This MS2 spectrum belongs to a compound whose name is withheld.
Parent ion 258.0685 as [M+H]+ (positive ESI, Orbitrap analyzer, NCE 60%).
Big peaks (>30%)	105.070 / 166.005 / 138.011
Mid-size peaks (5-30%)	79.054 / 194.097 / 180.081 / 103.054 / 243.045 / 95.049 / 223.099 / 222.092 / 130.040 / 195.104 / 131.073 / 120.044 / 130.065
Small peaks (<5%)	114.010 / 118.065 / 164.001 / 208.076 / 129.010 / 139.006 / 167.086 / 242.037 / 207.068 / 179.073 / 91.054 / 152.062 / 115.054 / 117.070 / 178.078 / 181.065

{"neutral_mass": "257.0607", "precursor_ion": "C15H13ClNO+", "fragments": "166.005 C8H5ClNO+; 138.011 C7H5ClN+; 79.054 C6H7+", "formula": "C15H12ClNO", "rdbe": "10", "smiles": "Cc1ccc(C2=Nc3ccc(Cl)cc3OC2)cc1"}
